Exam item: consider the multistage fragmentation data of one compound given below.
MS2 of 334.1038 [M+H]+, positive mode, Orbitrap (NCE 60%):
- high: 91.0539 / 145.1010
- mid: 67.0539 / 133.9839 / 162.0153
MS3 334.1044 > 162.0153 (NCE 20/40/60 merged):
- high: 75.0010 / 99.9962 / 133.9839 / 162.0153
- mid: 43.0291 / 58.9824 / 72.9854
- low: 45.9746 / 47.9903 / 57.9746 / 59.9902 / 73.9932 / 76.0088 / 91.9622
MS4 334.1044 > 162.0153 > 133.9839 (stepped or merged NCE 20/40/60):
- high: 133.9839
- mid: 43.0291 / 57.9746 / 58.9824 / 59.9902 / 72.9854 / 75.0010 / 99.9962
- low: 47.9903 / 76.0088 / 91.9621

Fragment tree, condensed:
C16H20N3OS2+ -(C12H12O)-> C4H8N3S2+ -(C2H4)-> C2H4N3S2+
Formula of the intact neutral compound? C16H19N3OS2. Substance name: N-[5-(ethylsulfanyl)-1,3,4-thiadiazol-2-yl]-1-phenylcyclopentanecarboxamide. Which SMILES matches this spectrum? CCSc1nnc(NC(=O)C2(c3ccccc3)CCCC2)s1.
